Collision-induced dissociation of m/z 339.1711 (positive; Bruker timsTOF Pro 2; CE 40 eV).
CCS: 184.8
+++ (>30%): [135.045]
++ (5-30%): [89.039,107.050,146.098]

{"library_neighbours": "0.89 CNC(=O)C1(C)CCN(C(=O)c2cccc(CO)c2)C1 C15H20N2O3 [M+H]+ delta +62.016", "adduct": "[M+H]+", "formula": "C20H22N2O3", "fragments": "146.098 C10H12N+; 135.045 C8H7O2+; 107.050 C7H7O+; 89.039 C7H5+", "rdbe": "11", "smiles": "CN(C(=O)c1cccc(CO)c1)C1CCCN(c2ccccc2)C1=O"}
